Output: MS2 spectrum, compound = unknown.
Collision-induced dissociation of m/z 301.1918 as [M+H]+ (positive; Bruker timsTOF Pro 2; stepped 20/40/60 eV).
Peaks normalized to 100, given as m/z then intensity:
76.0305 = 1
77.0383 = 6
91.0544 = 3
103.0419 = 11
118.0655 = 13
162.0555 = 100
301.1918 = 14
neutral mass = 300.1838
precursor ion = C18H25N2O2+
formula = C18H24N2O2
groups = tertiary amine; benzene ring; piperidine
smiles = c1cc2c(cc1CN1CCC3(CCCC3)CC1)oc(=O)n2C
